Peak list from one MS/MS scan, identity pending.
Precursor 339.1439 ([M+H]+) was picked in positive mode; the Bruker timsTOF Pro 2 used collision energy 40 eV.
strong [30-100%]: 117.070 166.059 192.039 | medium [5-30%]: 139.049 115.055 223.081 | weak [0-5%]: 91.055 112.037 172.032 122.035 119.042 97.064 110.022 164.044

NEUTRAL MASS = 338.1354
DIAGNOSTIC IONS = 91.055 = benzyl/tropylium
FORMULA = C16H17F3N4O
SMILES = CN(C(=O)Nc1cnn(CC(F)(F)F)c1)C1CCc2ccccc21
